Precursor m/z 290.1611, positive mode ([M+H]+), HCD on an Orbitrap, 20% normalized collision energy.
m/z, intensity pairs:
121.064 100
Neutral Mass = 289.1539
Candidate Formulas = C14H19N5O2 (-0.2 ppm), C11H23ClF3N3 (+1.9 ppm), C9H19F4N5O (+4.3 ppm); 8 CHNOPSFCl formulas within 5 ppm
Formula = C14H19N5O2
Fragments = 121.064 C8H9O+
Diagnostic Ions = 121.064 = methoxybenzyl
Smiles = COc1ccc(Cn2nnnc2N2CCCOCC2)cc1
